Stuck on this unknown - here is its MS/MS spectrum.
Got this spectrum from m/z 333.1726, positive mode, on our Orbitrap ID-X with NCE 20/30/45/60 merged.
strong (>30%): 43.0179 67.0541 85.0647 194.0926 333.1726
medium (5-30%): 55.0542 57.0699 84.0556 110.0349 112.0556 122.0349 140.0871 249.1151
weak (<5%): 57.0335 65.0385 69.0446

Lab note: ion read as [M+H]+, so M = 333.1726 - 1.0073 = 332.1653 Da.
Elemental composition C17H21FN4O2 (+1.4 ppm, RDBE 9), picked from 18 formulas within 5 ppm.
Subformula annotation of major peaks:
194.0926 C9H12N3O2+, loss of C8H10FN
140.0871 C8H11FN+, loss of C9H11N3O2
110.0349 C4H4N3O+, loss of C13H18FNO
85.0647 C5H9O+, loss of C12H13FN4O
67.0541 C5H7+, loss of C12H15FN4O2
57.0699 C4H9+, loss of C13H13FN4O2; butyl cation
43.0179 C2H3O+, loss of C15H19FN4O
Cleavage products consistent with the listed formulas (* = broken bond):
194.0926 *C(=O)Nc1cnn(CC2CCCO2)c1
140.0871 *Nc1ccc(CC)c(F)c1
110.0349 *C(=O)Nc1cnn(*)c1
85.0647 *CC1CCCO1
Note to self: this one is CCc1ccc(NC(=O)Nc2cnn(CC3CCCO3)c2)cc1F, C17H21FN4O2.
